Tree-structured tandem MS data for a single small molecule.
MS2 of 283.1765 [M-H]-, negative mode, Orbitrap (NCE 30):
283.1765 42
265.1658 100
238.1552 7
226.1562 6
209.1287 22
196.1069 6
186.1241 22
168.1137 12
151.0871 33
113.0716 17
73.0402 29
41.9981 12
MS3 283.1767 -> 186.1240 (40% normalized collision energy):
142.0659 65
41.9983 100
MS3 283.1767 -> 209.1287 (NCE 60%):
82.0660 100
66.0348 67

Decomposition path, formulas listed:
C13H23N4O3- -(C5H7NO)-> C8H16N3O2-
C13H23N4O3- -(C2H6N2O)-> C11H17N2O2-
- Empirical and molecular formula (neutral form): C13H24N4O3
- Compound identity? Melanostatin
- Candidate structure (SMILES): CC(C)CC(NC(=O)C1CCCN1)C(=O)NCC(N)=O
